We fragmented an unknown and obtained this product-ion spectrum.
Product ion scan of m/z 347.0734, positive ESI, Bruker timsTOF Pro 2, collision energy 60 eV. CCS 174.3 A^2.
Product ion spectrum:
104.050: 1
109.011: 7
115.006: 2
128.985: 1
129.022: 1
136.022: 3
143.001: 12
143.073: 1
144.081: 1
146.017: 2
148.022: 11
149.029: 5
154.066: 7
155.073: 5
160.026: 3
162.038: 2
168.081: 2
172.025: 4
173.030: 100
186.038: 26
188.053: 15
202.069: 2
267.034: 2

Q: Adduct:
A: [M+H]+
Q: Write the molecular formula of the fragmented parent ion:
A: C16H16ClN4OS+
Q: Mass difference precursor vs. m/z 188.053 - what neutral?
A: C5H6ClN3O
Q: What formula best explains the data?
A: C16H15ClN4OS
Q: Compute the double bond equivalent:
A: 11
Q: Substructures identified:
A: methoxy, aniline nitrogen, benzene ring, pyrrolidine, thiazole, pyrimidine, aryl chloride
Q: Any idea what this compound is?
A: 2-[1-(5-chloro-2-methoxypyrimidin-4-yl)pyrrolidin-2-yl]-1,3-benzothiazole
Q: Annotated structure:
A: COc1ncc(Cl)c(N2CCCC2c2nc3ccccc3s2)n1
